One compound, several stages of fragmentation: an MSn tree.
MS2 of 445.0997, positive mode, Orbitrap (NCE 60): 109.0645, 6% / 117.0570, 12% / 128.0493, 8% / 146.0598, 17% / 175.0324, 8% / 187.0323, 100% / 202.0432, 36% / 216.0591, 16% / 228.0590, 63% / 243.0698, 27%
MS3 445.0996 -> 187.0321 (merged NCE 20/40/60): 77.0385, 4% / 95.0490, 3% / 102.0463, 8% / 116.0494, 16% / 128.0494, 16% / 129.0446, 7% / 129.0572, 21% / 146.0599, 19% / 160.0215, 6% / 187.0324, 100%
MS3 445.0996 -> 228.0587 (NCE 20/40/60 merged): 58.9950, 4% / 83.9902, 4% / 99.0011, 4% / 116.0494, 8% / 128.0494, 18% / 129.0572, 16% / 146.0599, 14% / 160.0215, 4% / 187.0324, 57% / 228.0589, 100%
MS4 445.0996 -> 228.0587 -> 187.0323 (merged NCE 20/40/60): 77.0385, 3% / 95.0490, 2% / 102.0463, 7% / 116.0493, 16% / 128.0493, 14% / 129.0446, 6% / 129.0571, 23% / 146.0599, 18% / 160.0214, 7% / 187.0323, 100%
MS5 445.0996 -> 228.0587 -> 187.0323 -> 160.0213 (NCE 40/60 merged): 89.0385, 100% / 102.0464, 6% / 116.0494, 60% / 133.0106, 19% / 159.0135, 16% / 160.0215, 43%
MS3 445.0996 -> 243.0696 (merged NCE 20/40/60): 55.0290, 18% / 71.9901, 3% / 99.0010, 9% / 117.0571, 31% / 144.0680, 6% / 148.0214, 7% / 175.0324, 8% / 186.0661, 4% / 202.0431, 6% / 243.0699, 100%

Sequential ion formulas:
C20H21N4O4S2+ -(C8H11NO4S)-> C12H10N3S+ -(C2H3N)-> C10H7N2S+ -(CHN)-> C9H6NS+
C20H21N4O4S2+ -(C8H10O4S)-> C12H11N4S+
{"adduct": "[M+H]+", "formula": "C20H20N4O4S2", "smiles": "COc1ccc(OC)c(S(=O)(=O)NCc2c(-c3ccccc3)nc3sc(C)nn23)c1", "name": "2,5-DIMETHOXY-N-({2-METHYL-6-PHENYLIMIDAZO[2,1-B][1,3,4]THIADIAZOL-5-YL}METHYL)BENZENE-1-SULFONAMIDE"}
